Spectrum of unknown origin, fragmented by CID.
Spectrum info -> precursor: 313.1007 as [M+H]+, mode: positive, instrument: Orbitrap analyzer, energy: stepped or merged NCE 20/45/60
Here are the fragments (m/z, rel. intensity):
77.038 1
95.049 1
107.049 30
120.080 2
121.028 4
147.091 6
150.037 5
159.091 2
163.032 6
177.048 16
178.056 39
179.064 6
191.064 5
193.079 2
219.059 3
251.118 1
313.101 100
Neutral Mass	312.0932
Precursor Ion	C17H17N2O2S+
Formula	C17H16N2O2S
Smiles	Cc1cc2nc(SCC(=O)c3ccc(O)cc3)[nH]c2cc1C
